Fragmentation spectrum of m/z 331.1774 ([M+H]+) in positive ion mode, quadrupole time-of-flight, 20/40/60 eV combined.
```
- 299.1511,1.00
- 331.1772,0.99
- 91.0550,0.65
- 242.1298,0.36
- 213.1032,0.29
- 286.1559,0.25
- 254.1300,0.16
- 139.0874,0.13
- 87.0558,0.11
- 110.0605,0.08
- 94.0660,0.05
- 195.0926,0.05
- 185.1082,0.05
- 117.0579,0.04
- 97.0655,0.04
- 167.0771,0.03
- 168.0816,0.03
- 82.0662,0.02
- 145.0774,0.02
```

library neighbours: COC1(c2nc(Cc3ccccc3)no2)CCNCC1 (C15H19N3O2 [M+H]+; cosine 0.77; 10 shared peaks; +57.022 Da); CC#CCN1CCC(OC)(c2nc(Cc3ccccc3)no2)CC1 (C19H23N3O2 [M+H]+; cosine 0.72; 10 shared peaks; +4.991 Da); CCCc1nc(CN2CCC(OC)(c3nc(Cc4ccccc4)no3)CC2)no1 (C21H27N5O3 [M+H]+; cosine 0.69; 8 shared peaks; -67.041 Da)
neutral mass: 330.1692
candidate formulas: C17H22N4O3 (+2.8 ppm), C12H23ClN8O (+5.4 ppm), C12H28FN2O5P (-5.6 ppm), C12H28F2N4S2 (-6.7 ppm), C11H27ClN4O5 (+9.5 ppm); 37 CHNOPSFCl formulas within 10 ppm
formula: C17H22N4O3
fragments: 299.1511 C16H19N4O2+; 286.1559 C16H20N3O2+; 242.1298 C14H16N3O+; 213.1032 C13H13N2O+; 91.0550 C7H7+
neutral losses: CH4O (methanol) to 299.1511; CH3NO (formamide (or NH3 + CO)) to 286.1559
groups: amide, methoxy, tertiary amine, benzene ring, piperidine
smiles: COC1(c2nc(Cc3ccccc3)no2)CCN(CC(N)=O)CC1
